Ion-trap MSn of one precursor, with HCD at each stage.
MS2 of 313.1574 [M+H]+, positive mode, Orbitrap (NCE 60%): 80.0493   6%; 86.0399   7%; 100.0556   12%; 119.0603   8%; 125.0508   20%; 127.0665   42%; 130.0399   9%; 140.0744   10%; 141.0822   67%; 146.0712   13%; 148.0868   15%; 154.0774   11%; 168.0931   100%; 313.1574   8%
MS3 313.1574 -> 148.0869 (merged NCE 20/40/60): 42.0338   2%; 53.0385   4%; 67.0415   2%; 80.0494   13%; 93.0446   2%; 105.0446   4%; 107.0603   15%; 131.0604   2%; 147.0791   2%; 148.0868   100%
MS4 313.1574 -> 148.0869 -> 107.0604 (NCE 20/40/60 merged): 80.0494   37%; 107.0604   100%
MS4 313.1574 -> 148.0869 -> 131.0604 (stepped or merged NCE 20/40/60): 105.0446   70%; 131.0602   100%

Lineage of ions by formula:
C16H18FN6+ -(C8H8FN3)-> C8H10N3+ -(C2H3N)-> C6H7N2+
C16H18FN6+ -(C8H8FN3)-> C8H10N3+ -(H3N)-> C8H7N2+
Formula: C16H17FN6
Smiles: Cc1nc(C)c(F)c(N2CCN(c3ccc(C#N)nc3)CC2)n1
